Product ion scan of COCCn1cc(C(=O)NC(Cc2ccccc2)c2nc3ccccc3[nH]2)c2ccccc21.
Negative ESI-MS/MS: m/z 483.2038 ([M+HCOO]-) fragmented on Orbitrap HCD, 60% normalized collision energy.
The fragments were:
41.9979=0.086[CNO-]  117.0451=0.068[C7H5N2-]  144.0559=0.270  217.0762=0.023[C15H9N2-]  219.0919=1.000[C15H11N2-]
